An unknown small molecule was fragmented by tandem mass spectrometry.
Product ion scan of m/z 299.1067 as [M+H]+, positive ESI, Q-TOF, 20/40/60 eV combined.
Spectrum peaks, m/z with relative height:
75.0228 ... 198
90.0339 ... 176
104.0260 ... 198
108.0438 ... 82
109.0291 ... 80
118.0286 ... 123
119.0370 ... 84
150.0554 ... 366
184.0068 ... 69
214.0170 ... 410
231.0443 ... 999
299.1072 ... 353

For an [M+H]+ ion, the uncharged species has mass 299.1067 - 1.0073 = 298.0994 Da.
Formula: C13H18N2O4S, +2.3 ppm, RDBE 6 (one of 44 candidates at 10 ppm).
Identify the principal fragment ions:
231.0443 C8H11N2O4S+, loss of C5H8
214.0170 C8H8NO4S+, loss of C5H11N
150.0554 C8H8NO2+, loss of C5H11NO2S
119.0370 C7H5NO+, loss of C6H14NO3S
118.0286 C7H4NO+, loss of C6H15NO3S
108.0438 C6H6NO+, loss of C7H13NO3S
104.0260 C7H4O+, loss of C6H15N2O3S
90.0339 C6H4N+, loss of C7H15NO4S
75.0228 C6H3+, loss of C7H16N2O4S
Here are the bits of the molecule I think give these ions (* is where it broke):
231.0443 *NS(=O)(=O)c1cccc(C(=O)NOC)c1
214.0170 *S(=O)(=O)c1cccc(C(=O)NOC)c1
150.0554 *c1cccc(C(=O)NOC)c1
119.0370 *NC(=O)c1cccc(*)c1
The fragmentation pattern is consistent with CONC(=O)c1cccc(S(=O)(=O)NC2CCCC2)c1, formula C13H18N2O4S.
